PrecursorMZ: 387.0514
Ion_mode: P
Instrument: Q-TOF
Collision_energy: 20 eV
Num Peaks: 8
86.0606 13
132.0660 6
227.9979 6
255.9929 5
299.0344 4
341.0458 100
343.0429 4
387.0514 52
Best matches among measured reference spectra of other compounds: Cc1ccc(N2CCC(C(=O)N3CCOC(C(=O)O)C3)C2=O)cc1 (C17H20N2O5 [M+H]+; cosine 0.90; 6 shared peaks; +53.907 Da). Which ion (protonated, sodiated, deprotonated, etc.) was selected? [M+H]+. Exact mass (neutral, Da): 386.0436. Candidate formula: C16H16Cl2N2O5. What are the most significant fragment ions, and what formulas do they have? 341.0458 C15H15Cl2N2O3+, 132.0660 C5H10NO3+, 86.0606 C4H8NO+. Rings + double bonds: 9. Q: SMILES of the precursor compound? O=C(O)C1CN(C(=O)C2CCN(c3cc(Cl)ccc3Cl)C2=O)CCO1.
